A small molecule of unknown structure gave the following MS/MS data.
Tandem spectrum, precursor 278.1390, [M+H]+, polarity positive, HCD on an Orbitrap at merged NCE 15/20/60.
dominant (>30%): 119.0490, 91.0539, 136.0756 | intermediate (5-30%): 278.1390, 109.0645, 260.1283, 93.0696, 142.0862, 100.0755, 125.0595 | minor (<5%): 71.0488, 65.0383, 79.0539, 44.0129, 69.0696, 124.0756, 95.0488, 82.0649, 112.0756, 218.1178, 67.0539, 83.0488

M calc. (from [M+H]+): 278.1390 - 1.0073 = 277.1317 Da
Against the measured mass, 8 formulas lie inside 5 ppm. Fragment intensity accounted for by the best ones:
C15H19NO4 +1.1 ppm, 100%
C8H19N7O2S -1.3 ppm, 62%
C9H20N5O3P +4.9 ppm, 56%
The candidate C15H19NO4 wins on explained fragment intensity; error +1.1 ppm, RDBE 7.
Can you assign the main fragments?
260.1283 C15H18NO3+, loss of water (H2O)
142.0862 C7H12NO2+, loss of C8H8O2
136.0756 C8H10NO+, loss of C7H10O3
119.0490 C8H7O+, loss of C7H13NO3
109.0645 C7H9O+, loss of C8H11NO3
93.0696 C7H9+, loss of C8H11NO4
91.0539 C7H7+, loss of C8H13NO4
These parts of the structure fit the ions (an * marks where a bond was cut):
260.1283 *C(=O)CC1(NC(=O)c2ccc(C)cc2)CCOCC1
136.0756 *NC(=O)c1ccc(C)cc1
119.0490 *C(=O)c1ccc(C)cc1
93.0696 *c1ccc(C)cc1
With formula C15H19NO4, the structure that explains the spectrum is Cc1ccc(C(=O)NC2(CC(=O)O)CCOCC2)cc1.
